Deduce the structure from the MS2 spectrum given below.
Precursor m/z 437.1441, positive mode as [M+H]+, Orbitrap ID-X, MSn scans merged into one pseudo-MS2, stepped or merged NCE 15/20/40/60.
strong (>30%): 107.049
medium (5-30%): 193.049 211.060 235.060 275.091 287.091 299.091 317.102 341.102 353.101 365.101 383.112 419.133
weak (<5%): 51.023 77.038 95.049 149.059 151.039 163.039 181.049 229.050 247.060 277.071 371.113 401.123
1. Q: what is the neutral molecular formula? C21H24O10
2. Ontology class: Phenylpropanoids and polyketides / Linear 1,3-diarylpropanoids
3. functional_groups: ketone; phenol; alcohol; benzene ring
4. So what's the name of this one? Nothofagin
5. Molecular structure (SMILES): c1(C(=O)CCc2ccc(O)cc2)c(O)cc(O)c(C2OC(CO)C(O)C(O)C2O)c1O
6. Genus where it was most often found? Aspalathus
